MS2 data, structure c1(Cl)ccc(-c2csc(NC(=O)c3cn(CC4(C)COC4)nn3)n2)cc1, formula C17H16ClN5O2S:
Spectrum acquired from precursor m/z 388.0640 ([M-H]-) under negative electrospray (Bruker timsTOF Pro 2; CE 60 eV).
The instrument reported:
[65.015, 9.0]
[70.983, 8.7]
[107.061, 3.5]
[118.041, 7.6]
[134.073, 2.7]
[158.008, 2.8]
[166.973, 100.0]
[172.011, 3.1]
[175.006, 5.1]
[180.976, 5.6]
[191.967, 4.6]
[193.984, 37.3]
[201.022, 18.3]
[206.979, 61.4]
[207.987, 83.9]
[216.033, 12.2]
[231.987, 8.0]
[232.994, 12.9]
[246.996, 4.9]
[286.018, 3.4]
Collision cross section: 203.9
